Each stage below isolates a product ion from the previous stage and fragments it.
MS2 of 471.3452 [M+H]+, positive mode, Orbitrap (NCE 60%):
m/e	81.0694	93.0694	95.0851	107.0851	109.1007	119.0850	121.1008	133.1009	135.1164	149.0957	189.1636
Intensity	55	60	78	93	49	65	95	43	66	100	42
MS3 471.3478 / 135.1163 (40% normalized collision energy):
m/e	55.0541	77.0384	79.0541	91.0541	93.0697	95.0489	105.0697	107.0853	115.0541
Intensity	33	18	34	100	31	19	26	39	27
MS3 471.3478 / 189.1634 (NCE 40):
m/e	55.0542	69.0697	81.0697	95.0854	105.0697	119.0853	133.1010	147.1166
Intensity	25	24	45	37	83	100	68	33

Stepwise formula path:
C30H47O4+, minus C20H32O4 gives C10H15+
C30H47O4+, minus C16H26O4 gives C14H21+
- Elemental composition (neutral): C30H46O4
- Where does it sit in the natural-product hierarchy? Terpenoids; Triterpenoids
- What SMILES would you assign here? C1CC(O)C(C)(C)C2CCC3(C)C(C(=O)C=C4C5CC(C)(C(=O)O)CCC5(C)CCC43C)C12C
- Known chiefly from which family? Fabaceae
